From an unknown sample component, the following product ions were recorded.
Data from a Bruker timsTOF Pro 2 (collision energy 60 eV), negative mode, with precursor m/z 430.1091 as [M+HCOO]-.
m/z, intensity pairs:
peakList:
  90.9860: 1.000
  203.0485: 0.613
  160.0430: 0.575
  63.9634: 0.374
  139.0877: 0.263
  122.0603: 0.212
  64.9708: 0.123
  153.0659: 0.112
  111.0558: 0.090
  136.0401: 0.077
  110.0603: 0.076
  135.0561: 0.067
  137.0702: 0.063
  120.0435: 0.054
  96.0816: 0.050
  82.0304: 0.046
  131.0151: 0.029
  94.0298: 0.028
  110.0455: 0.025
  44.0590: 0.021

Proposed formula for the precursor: C17H21FN3O7S-
What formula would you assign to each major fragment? 160.0430 C6H10NO2S-; 153.0659 C7H9N2O2-; 139.0877 C7H11N2O-; 122.0603 C7H8NO-; 111.0558 C5H7N2O-; 90.9860 C2H3O2S-; 64.9708 HO2S-; 63.9634 O2S-
State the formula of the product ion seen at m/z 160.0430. C6H10NO2S-
The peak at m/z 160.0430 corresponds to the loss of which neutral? C11H11FN2O5
Q: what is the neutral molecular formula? C16H20FN3O5S
Moieties: amide, sulfone, methoxy, urea, benzene ring, aryl fluoride
Elucidated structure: N(Cc1ccc(OC)cc1F)C(=O)N1CC2(C1)C(C(N)=O)CCS2(=O)=O
Identified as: N2-[(2-fluoro-4-methoxyphenyl)methyl]-5,5-dioxo-5lambda6-thia-2-azaspiro[3.4]octane-2,8-dicarboxamide
